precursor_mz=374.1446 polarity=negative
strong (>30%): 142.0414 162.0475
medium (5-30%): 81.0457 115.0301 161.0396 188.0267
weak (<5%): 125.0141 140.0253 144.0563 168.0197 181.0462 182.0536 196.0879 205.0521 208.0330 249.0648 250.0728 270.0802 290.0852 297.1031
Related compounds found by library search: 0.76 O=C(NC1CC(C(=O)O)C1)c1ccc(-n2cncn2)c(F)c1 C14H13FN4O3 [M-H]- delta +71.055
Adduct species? [M-H]-
Give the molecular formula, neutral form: C18H19F2N5O2
Which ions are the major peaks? 162.0475 C8H5FN3-, 142.0414 C8H4N3-, 115.0301 C7H3N2-
Write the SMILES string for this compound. Cc1c(C(=O)Nc2ccc3[nH]c(C(F)F)nc3c2)cnn1C1CCOCC1
Instrument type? Bruker timsTOF Pro 2
CE: 60 eV
CCS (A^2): 184.6
